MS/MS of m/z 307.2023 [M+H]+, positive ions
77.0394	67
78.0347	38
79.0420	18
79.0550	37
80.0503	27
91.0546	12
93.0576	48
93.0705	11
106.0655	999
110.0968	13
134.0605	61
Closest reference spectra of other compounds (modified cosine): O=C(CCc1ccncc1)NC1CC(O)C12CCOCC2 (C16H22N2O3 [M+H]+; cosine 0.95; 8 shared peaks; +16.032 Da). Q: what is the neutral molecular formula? C17H26N2O3. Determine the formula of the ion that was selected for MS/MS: C17H27N2O3+. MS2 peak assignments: 134.0605 C8H8NO+; 106.0655 C7H8N+; 93.0576 C6H7N+; 79.0550 C6H7+; 78.0347 C5H4N+; 77.0394 C6H5+. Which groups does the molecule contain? amide, alcohol, pyridine. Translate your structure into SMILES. CC(C)(CNC(=O)CCc1ccncc1)C1(O)CCCOC1. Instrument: Bruker timsTOF Pro 2. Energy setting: 60 eV. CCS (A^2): 177.3.
